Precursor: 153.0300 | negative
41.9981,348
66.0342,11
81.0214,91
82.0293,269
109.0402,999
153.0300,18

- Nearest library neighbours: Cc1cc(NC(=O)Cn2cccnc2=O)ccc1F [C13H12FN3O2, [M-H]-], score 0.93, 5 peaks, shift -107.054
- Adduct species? [M-H]-
- Determine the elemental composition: C6H6N2O3
- Product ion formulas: 109.0402 C5H5N2O-, 41.9981 CNO-
- Are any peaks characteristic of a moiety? 41.9981 = cyanate
- Propose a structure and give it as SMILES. O=C(O)Cn1cccnc1=O
- Instrument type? Orbitrap ID-X
- Which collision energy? 20% (normalized)
